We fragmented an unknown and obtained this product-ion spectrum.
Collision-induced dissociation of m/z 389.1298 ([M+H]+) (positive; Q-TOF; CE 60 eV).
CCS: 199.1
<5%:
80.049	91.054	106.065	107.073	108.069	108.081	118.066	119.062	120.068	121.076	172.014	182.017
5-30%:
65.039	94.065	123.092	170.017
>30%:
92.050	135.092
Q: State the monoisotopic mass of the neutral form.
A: 388.1215
Q: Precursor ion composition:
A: C18H19ClFN6O+
Q: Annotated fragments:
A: 135.092 C8H11N2+, 123.092 C7H11N2+, 118.066 C8H8N+, 94.065 C6H8N+, 92.050 C6H6N+
Q: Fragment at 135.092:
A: C8H11N2+
Q: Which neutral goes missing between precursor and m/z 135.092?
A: C10H8ClFN4O
Q: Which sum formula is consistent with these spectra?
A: C18H18ClFN6O
Q: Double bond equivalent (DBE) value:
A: 12
Q: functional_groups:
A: amide; aniline nitrogen; benzene ring; pyridine; aryl fluoride; aryl chloride
Q: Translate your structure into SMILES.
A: Cc1c(C(=O)NCc2cccnc2N(C)C)nnn1-c1ccc(Cl)cc1F
Q: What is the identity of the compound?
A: 1-(4-chloro-2-fluorophenyl)-N-{[2-(dimethylamino)pyridin-3-yl]methyl}-5-methyl-1H-1,2,3-triazole-4-carboxamide
